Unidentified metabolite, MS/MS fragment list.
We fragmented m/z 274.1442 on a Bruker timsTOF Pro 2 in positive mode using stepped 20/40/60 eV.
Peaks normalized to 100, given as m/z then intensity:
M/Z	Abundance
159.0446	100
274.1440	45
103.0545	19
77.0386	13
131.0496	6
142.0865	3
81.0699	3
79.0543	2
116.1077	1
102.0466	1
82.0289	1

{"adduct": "[M+H]+", "neutral_mass": "273.1365", "precursor_ion": "C16H20NO3+", "fragments": "159.0446 C10H7O2+, 142.0865 C7H12NO2+, 131.0496 C9H7O+, 103.0545 C8H7+, 77.0386 C6H5+", "diagnostic_ions": "77.0386 = phenyl", "formula": "C16H19NO3", "rdbe": "8", "groups": "amide, alcohol, benzene ring, pyrrolidine, furan", "smiles": "C(=O)(c1c(C)oc2ccccc12)N1CC(C)C(CO)C1"}
